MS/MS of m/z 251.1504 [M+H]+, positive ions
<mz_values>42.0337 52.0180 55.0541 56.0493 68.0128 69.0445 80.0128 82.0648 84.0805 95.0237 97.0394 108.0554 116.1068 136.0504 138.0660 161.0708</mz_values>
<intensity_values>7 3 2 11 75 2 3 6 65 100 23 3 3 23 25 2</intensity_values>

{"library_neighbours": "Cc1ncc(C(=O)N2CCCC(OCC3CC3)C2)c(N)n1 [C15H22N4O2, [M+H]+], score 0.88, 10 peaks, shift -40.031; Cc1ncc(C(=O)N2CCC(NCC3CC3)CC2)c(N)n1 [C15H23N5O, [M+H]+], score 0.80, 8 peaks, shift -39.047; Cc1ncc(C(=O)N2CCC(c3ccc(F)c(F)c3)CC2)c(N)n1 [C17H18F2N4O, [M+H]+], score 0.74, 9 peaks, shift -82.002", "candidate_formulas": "C12H18N4O2 (+0.6 ppm), C12H26OS2 (+2.5 ppm), C9H19FN4O3 (-4.0 ppm), C7H19ClN8 (+4.0 ppm)", "formula": "C12H18N4O2", "rdbe": "6", "smiles": "COC1CCCN(C(=O)c2cnc(C)nc2N)C1", "instrument": "Orbitrap ID-X", "collision_energy": "60% (normalized)"}
